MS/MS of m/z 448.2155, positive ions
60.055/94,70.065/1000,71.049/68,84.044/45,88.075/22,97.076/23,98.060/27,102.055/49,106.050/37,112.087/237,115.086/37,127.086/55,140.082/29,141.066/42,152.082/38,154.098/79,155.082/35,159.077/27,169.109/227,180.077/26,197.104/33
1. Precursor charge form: [M+H]+
2. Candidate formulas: C19H32Cl2FN7 (+0.4 ppm), C16H29N7O8 (+1.0 ppm), C12H28ClF6N9 (+4.9 ppm); 66 CHNOPSFCl formulas within 5 ppm
3. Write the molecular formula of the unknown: C16H29N7O8
4. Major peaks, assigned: 169.109 C7H13N4O+; 154.098 C7H12N3O+; 127.086 C6H11N2O+; 112.087 C5H10N3+; 102.055 C4H8NO2+; 71.049 C4H7O+; 70.065 C4H8N+; 60.055 CH6N3+
5. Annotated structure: NC(N)=NCCCC(N)C(=O)NCC(=O)NC(CCC(=O)O)C(=O)NC(CO)C(=O)O
6. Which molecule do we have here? Arg-gly-glu-ser
7. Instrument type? Orbitrap ID-X
8. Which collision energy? 60% (normalized)
